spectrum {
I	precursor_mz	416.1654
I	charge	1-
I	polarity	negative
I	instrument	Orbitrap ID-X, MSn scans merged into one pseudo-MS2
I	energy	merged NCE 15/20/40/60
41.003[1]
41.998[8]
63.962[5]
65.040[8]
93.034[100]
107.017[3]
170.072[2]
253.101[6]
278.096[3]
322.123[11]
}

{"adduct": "[M-H]-", "candidate_formulas": "C21H27N3O4S (+1.1 ppm), C15H33Cl2N5O2S (-1.3 ppm), C24H23F4NO (+2.6 ppm), C11H28FN9O3S2 (-3.3 ppm), C20H32ClNO4S (-3.3 ppm); 65 CHNOPSFCl formulas within 5 ppm", "formula": "C21H27N3O4S", "fragments": "322.123 C15H20N3O3S-; 93.034 C6H5O-; 65.040 C5H5-", "groups": "sulfonamide; urea; benzene ring", "smiles": "c1ccccc1OCCNC(=O)Nc1ccc2c(c1)CN(S(=O)(=O)CCC)CC2"}
